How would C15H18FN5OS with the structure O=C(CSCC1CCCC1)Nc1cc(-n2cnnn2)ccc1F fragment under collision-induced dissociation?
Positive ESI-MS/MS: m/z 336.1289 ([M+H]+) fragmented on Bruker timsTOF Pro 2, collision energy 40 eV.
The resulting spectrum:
152.0622 (100), 132.0562 (34), 81.0702 (26) <C6H9+>, 105.0452 (16), 125.0514 (10), 162.0467 (8), 79.0546 (7), 135.0362 (6), 164.0625 (6), 151.0547 (5), 110.0405 (4) <C6H5FN+>, 98.0405 (4), 137.0512 (3), 192.0632 (2), 220.0642 (2) <C9H10N5S+>
CCS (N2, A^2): 192.3
